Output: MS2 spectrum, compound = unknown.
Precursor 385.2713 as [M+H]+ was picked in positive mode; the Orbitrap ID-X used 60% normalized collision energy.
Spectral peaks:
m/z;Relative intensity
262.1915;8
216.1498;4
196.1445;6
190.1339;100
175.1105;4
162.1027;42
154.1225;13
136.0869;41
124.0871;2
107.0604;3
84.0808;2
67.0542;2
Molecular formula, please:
C21H32N6O
Give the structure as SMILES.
CCc1cc(N2CCCC(Nc3cc(COC)nc(C(C)(C)C)n3)C2)ncn1
